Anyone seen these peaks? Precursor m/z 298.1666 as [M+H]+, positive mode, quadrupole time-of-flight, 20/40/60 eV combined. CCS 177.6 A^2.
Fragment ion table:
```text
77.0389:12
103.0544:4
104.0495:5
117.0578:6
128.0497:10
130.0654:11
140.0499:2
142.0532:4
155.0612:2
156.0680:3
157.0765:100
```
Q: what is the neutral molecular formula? C16H19N5O
What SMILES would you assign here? CC(C)Cc1nnc(NCc2cnn(-c3ccccc3)c2)o1
